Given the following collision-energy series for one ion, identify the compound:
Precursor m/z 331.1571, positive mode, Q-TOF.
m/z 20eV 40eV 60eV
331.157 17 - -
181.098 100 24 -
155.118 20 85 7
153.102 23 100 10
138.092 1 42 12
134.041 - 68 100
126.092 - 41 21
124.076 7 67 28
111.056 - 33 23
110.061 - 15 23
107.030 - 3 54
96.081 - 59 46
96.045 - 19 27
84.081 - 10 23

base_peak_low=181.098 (C9H13N2O2+); base_peak_high=134.041 (C8H5FN+)
Q: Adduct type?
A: [M+H]+
Q: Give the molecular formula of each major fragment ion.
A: 181.098 C9H13N2O2+, 155.118 C8H15N2O+, 153.102 C8H13N2O+, 138.092 C8H12NO+, 134.041 C8H5FN+, 126.092 C7H12NO+, 107.030 C7H4F+, 96.081 C6H10N+
Q: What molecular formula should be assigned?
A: C17H19FN4O2
Q: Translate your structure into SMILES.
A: C1C2C(CCCN2C(=O)NCc2ccc(C#N)c(F)c2)C(=O)N1C
